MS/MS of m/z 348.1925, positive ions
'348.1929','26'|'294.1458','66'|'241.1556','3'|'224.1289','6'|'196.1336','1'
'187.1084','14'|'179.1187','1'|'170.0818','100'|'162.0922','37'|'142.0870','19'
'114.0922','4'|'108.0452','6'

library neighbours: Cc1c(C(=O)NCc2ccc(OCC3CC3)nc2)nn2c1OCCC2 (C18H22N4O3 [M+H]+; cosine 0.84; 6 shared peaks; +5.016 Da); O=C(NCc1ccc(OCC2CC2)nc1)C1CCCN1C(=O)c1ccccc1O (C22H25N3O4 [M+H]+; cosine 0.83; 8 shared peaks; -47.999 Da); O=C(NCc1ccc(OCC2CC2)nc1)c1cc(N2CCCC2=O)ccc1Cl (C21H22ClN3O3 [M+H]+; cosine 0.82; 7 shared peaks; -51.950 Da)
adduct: [M+H]+
neutral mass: 347.1845
candidate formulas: C18H25N3O4 (+2.1 ppm), C18H26ClN5 (-7.1 ppm), C14H27FN5O2P (-9.8 ppm); 35 CHNOPSFCl formulas within 10 ppm
formula: C18H25N3O4
precursor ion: C18H26N3O4+
fragments: 294.1458 C14H20N3O4+, 170.0818 C8H12NO3+, 162.0922 C10H12NO+
groups: amide; lactam; alcohol; pyridine
smiles: O=C(CN1CCCCC(O)C1=O)NCc1ccc(OCC2CC2)nc1
instrument: Bruker timsTOF Pro 2
collision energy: 20 eV
ccs: 182.2
